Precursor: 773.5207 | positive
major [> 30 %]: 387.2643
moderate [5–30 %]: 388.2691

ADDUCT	[2M+H]+
NEUTRAL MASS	386.2569
FORMULA	C23H34N2O3
FRAGMENTS	387.2643 C23H35N2O3+
INSTRUMENT	Bruker timsTOF Pro 2
COLLISION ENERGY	60 eV
CCS	292.7
